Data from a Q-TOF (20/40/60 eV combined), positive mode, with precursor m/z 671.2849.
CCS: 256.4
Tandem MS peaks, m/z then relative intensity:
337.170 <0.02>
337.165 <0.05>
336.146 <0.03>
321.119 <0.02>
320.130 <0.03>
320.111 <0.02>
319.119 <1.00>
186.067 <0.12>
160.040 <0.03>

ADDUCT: [2M+H]+
FORMULA: C18H17N5O2
FRAGMENTS: 319.119 C18H15N4O2+; 186.067 C10H8N3O+
GROUPS: amide, benzene ring
SMILES: Cc1cccc(NC(=O)c2ccc(-c3ncn(C)n3)cc2)c1C(N)=O
